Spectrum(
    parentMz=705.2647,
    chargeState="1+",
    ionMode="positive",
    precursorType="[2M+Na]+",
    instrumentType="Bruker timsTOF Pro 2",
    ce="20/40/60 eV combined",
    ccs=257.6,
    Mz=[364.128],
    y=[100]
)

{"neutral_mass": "341.1376", "formula": "C18H19N3O4", "precursor_ion": "C36H38N6NaO8+"}
